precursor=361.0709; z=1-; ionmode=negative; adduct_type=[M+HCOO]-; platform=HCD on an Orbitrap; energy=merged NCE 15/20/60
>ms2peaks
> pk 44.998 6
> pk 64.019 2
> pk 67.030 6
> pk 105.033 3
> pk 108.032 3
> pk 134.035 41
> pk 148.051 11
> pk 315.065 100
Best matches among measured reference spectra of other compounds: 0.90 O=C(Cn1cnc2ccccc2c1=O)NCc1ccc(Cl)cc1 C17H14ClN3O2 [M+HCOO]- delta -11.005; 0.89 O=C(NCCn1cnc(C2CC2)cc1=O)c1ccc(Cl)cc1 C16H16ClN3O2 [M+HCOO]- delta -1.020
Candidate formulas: C15H13ClN4O2 (0.0 ppm), C10H18F2N2O3S2 (0.0 ppm), C12H16N2O6S (-0.7 ppm), C9H14F2N2O8 (+2.8 ppm); 37 CHNOPSFCl formulas within 5 ppm
What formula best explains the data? C15H13ClN4O2
Assigned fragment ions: 315.065 C15H12ClN4O2-; 148.051 C7H6N3O-; 134.035 C6H4N3O-
NEUTRAL_LOSSES: CH2O2 (formic acid from the adduct) to 315.065
Write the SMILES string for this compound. c1cc(CNC(=O)Cn2ccn3nccc3c2=O)ccc1Cl
